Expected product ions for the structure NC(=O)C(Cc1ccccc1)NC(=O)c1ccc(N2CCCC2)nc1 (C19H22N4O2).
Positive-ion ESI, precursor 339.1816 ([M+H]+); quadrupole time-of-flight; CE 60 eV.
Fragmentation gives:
strong (>30%): 106.053 [C6H6N2+] 133.040 [C7H5N2O+] 147.088 148.100 [C9H12N2+] 175.087 [C10H11N2O+]
medium (5-30%): 119.061 [C7H7N2+] 146.084 [C9H10N2+] 161.058 [C10H9O2+] 223.087 [C14H11N2O+] 252.114 [C15H14N3O+] 292.146 [C18H18N3O+] 294.160 [C18H20N3O+]
CCS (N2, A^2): 190.9
